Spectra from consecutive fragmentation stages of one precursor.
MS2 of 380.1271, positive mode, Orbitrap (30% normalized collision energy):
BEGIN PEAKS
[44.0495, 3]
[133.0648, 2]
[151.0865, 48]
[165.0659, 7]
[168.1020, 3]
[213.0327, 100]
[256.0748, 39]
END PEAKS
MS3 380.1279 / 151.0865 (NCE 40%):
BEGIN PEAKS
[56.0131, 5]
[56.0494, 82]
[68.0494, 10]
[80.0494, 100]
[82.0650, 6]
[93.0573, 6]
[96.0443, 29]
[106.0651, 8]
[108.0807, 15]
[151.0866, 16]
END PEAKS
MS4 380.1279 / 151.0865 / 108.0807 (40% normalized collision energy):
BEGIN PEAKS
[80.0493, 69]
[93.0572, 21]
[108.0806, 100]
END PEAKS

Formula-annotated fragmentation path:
C17H22N3O5S+, minus C9H11NO4S gives C8H11N2O+, minus CHNO gives C7H10N+
Question: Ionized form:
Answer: [M+H]+
Question: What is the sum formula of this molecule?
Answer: C17H21N3O5S
Question: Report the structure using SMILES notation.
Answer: C(COc1ccccc1OC)NS(=O)(=O)c1cc2n(c1)CCCNC2=O
